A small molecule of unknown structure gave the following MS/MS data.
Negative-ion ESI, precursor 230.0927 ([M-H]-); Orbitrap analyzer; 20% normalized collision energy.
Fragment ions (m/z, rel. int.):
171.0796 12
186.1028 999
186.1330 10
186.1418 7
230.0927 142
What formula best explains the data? C12H13N3O2. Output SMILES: Cc1nn(C)c2nc(C3CC3)cc(C(=O)O)c12.
